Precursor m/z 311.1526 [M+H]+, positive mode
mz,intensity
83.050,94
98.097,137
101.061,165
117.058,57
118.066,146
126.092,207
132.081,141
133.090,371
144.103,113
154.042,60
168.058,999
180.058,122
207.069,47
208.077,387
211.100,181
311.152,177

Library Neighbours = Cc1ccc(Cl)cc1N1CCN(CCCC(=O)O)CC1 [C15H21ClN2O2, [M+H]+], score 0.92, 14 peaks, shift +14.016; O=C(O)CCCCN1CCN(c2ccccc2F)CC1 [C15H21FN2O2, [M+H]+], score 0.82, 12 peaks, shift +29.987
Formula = C16H23ClN2O2
Fragments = 211.100 C11H16ClN2+, 168.058 C9H11ClN+, 133.090 C9H11N+, 126.092 C7H12NO+, 101.061 C5H9O2+
Smiles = Cc1ccc(Cl)cc1N1CCN(CCCCC(=O)O)CC1
Instrument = Bruker timsTOF Pro 2
Collision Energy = 40 eV
Ccs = 177.5
